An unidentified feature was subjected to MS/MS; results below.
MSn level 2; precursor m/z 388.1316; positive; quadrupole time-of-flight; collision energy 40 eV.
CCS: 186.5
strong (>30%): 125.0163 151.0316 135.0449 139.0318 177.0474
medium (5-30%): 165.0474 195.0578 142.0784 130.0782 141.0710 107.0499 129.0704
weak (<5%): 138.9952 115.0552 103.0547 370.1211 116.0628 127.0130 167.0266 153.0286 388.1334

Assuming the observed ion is [M+H]+, M is 388.1316 - 1.0073 = 387.1243 Da.
Accurate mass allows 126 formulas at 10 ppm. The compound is C21H22ClNO4 (+1.5 ppm, 11 rings plus double bonds).
Fragment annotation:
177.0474 C11H10Cl+, loss of C10H13NO4
151.0316 C9H8Cl+, loss of C12H15NO4
139.0318 C8H8Cl+, loss of C13H15NO4
135.0449 C8H7O2+, loss of C13H16ClNO2
125.0163 C7H6Cl+, loss of C14H17NO4; chlorobenzyl
Taken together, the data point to CN(Cc1ccc(C(=O)O)cc1)C(=O)C1(c2ccccc2Cl)CCOCC1 (C21H22ClNO4).
